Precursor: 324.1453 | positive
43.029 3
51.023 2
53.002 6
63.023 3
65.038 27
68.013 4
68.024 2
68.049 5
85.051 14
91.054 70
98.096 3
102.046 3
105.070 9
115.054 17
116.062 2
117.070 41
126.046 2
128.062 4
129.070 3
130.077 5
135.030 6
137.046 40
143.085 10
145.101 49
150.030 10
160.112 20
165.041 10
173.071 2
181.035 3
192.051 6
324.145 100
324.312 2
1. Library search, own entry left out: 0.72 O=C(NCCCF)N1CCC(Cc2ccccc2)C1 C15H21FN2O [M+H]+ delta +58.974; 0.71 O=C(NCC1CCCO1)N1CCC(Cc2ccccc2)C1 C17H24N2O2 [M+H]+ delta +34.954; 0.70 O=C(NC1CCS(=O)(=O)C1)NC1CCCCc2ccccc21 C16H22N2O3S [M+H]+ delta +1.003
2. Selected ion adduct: [M+H]+
3. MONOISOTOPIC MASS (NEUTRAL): 323.1382
4. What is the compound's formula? C17H17N5O2
5. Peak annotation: 145.101 C11H13+; 137.046 C5H5N4O+; 117.070 C9H9+; 91.054 C7H7+; 65.038 C5H5+
6. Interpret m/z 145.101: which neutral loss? C6H5N5O2
7. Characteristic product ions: 91.054 = benzyl/tropylium
8. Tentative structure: O=c1cc(C(=O)N2CCC(Cc3ccccc3)C2)nc2nc[nH]n12
9. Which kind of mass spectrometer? Orbitrap ID-X, MSn scans merged into one pseudo-MS2
10. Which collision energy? merged NCE 20/40/45/60
